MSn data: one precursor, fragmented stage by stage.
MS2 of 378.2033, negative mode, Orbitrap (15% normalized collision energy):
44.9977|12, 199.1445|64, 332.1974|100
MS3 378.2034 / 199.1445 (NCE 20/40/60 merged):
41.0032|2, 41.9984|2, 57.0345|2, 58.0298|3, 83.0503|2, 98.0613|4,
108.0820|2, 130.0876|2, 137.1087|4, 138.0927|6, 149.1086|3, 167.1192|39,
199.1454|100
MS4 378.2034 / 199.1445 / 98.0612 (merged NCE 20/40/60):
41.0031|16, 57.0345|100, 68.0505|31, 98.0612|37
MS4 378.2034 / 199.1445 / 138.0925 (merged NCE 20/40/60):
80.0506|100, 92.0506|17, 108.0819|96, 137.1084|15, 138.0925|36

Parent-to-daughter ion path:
C19H28N3O5-, minus C9H9NO3 gives C10H19N2O2-, minus C5H11NO gives C5H8NO-
C19H28N3O5-, minus C9H9NO3 gives C10H19N2O2-, minus C2H7NO gives C8H12NO-
1. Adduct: [M+HCOO]-
2. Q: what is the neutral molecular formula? C18H27N3O3
3. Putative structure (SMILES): COCC(C)NC(=O)C1CCCN(C(=O)Nc2cccc(C)c2)C1
